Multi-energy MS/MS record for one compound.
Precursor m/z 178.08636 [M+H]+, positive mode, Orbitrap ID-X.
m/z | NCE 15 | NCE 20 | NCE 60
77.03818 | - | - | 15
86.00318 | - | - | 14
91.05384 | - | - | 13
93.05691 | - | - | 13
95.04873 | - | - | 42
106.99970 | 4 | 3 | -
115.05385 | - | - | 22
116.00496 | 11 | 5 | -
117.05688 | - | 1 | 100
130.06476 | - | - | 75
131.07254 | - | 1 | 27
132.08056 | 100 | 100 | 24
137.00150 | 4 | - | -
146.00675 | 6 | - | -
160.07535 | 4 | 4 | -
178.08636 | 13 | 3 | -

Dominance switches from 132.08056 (C9H10N+) to 117.05688 (C8H7N+) across the collision energy range.
Fragment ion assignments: 132.08056 C9H10N+, 131.07254 C9H9N+, 130.06476 C9H8N+, 117.05688 C8H7N+, 115.05385 C9H7+, 93.05691 C6H7N+, 77.03818 C6H5+. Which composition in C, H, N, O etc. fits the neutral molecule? C10H11NO2. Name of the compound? 1-(Phenylamino)cyclopropane-1-carboxylic acid. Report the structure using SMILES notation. OC(=O)C1(Nc2ccccc2)CC1.
